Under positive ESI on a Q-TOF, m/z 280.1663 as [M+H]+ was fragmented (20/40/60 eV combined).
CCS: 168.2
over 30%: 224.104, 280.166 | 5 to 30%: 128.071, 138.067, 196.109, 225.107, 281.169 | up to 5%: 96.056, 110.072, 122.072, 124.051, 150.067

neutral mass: 279.1583
precursor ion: C14H22N3O3+
fragments: 224.104 C10H14N3O3+; 196.109 C9H14N3O2+; 138.067 C6H8N3O+; 128.071 C6H10NO2+; 110.072 C5H8N3+
neutral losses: C4H8 (butene) to 224.104
formula: C14H21N3O3
rdbe: 6
groups: aniline nitrogen; morpholine
smiles: CC(C)COc1cncc(N2CC3COCC(C2)O3)n1
